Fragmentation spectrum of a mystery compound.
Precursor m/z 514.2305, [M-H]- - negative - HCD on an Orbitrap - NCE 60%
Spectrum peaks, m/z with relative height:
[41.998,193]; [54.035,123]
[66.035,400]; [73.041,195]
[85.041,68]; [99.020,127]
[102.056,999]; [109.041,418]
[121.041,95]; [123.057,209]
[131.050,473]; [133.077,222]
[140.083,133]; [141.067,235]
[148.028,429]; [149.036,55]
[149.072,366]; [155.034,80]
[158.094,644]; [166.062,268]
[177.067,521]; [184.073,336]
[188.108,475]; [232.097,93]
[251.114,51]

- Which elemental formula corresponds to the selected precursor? C25H32N5O7-
- Composition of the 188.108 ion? C12H14NO-
- Neutral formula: C25H33N5O7
- Ring/double-bond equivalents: 12
- Structure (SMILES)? C(=O)(NC(CO)C(=O)NC(CC(=O)NC(CC)C(=O)O)c1ccccc1)C(CC)NC(=O)c1ccc[nH]1
- Assigned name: Asterinin D
